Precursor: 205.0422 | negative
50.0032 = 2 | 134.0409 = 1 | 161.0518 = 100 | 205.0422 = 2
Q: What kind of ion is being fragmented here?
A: [M-H]-
Q: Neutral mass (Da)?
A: 206.0492
Q: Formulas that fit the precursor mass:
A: C10H7FN2O2 (+1.6 ppm), C7H8F2N2O3 (-4.0 ppm), C7H11ClF4 (+4.5 ppm); 6 CHNOPSFCl formulas within 5 ppm
Q: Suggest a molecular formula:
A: C10H7FN2O2
Q: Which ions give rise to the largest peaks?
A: 161.0518 C9H6FN2-
Q: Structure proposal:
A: O=C(O)c1cncn1-c1ccc(F)cc1
Q: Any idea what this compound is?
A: 1-(4-fluorophenyl)-1H-imidazole-5-carboxylic acid
Q: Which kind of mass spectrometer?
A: Orbitrap ID-X
Q: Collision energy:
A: NCE 15%
